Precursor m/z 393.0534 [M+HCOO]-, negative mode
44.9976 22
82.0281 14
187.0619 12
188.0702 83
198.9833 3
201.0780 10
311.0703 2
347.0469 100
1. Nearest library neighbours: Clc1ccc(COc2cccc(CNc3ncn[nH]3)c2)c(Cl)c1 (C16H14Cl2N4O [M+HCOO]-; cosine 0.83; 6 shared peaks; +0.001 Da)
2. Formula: C16H14Cl2N4O
3. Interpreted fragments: 347.0469 C16H13Cl2N4O-, 201.0780 C10H9N4O-, 188.0702 C9H8N4O-, 187.0619 C9H7N4O-, 82.0281 C2H2N4-
4. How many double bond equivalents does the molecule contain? 11
5. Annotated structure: Clc1cccc(Cl)c1COc1cccc(CNc2ncn[nH]2)c1
6. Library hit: N-{3-[(2,6-dichlorobenzyl)oxy]benzyl}-4H-1,2,4-triazol-3-amine
7. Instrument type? Orbitrap ID-X, MSn scans merged into one pseudo-MS2
8. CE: stepped or merged NCE 15/20/40/60
